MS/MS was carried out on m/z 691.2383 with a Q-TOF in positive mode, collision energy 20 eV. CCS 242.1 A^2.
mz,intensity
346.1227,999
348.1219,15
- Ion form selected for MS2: [2M+H]+
- Which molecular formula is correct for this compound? C17H19N3O3S
